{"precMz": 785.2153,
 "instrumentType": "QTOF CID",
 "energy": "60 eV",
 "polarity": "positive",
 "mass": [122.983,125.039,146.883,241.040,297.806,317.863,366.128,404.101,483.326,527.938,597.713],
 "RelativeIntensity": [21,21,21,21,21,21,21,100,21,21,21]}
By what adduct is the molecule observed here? [2M+Na]+. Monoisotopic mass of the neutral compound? 381.1123. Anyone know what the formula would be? C17H21Cl2N5O. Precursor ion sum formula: C34H42Cl4N10NaO2+. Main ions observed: 404.101 C17H21Cl2N5NaO+. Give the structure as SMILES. NCCn1cc(C(=O)N2CCC(Cc3cc(Cl)ccc3Cl)CC2)nn1. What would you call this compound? 2-(4-{4-[(2,5-dichlorophenyl)methyl]piperidine-1-carbonyl}-1H-1,2,3-triazol-1-yl)ethan-1-amine.
